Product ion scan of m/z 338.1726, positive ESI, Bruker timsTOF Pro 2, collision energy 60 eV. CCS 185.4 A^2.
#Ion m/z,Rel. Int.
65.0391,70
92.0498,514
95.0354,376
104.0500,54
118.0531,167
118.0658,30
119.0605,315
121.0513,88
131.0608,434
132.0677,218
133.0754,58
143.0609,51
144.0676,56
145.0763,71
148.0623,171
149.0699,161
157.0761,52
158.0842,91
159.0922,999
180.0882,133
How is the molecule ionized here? [M+H]+. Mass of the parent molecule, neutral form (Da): 337.1651. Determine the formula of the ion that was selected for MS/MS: C17H20N7O+. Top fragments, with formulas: 159.0922 C10H11N2+, 131.0608 C8H7N2+, 119.0605 C7H7N2+. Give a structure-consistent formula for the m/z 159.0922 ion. C10H11N2+. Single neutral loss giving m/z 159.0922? C7H9N5O. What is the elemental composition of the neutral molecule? C17H19N7O. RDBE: 12. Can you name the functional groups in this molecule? methoxy; aniline nitrogen; benzene ring; imidazole; pyrimidine. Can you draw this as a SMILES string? c1(C(CC)Nc2cc(COC)nc3ncnn23)nc2ccccc2[nH]1.
